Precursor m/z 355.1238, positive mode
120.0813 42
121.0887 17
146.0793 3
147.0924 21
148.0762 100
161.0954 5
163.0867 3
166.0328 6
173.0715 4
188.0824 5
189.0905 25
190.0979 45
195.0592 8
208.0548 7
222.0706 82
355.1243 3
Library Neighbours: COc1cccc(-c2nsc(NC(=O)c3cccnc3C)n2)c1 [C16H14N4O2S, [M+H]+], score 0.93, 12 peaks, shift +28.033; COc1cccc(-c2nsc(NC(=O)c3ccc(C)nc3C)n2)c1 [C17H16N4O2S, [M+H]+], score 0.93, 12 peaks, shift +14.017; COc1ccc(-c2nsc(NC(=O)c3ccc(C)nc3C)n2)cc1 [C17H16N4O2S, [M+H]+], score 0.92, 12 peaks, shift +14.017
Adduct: [M+H]+
Candidate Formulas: C18H18N4O2S (+4.2 ppm), C15H14N8O3 (-6.7 ppm), C10H17ClF2N8O2 (+9.7 ppm); 93 CHNOPSFCl formulas within 10 ppm
Formula: C18H18N4O2S
Fragments: 208.0548 C9H10N3OS+; 148.0762 C9H10NO+; 147.0924 C9H11N2+; 121.0887 C8H11N+; 120.0813 C8H10N+
Rdbe: 12
Groups: amide; methoxy; benzene ring; pyridine
Smiles: CCc1ccc(C(=O)Nc2nc(-c3ccc(OC)cc3)ns2)c(C)n1
Name: 6-ethyl-N-[3-(4-methoxyphenyl)-1,2,4-thiadiazol-5-yl]-2-methylpyridine-3-carboxamide
Instrument: Bruker timsTOF Pro 2
Collision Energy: 40 eV
